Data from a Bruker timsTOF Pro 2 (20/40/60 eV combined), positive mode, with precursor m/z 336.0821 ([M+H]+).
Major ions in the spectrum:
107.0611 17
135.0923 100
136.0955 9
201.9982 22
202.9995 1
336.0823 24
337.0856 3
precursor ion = C14H19BrN5+
formula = C14H18BrN5
rdbe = 8
smiles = Cc1nc(C)c(Br)c(NCc2cnn3c2CCCC3)n1
